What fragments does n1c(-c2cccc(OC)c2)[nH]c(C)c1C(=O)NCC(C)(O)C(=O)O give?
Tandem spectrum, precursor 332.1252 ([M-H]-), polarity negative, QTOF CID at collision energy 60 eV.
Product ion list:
mz,intensity
72.0456,2
90.0356,2
118.0305,15
118.0503,21
144.0692,100
169.0635,10
169.0673,3
172.0643,96
187.0871,4
187.0952,2
197.0583,17
200.0583,2
